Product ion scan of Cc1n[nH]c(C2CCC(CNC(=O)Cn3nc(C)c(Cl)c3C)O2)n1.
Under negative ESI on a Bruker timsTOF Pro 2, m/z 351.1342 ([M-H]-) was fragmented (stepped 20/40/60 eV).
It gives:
mass/charge | Rel. Int.
121.064 | 3
122.072 | 47
129.022 | 5
163.099 | 2
181.110 | 35
228.055 | 12
333.124 | 4
351.134 | 100
Collision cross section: 185.6
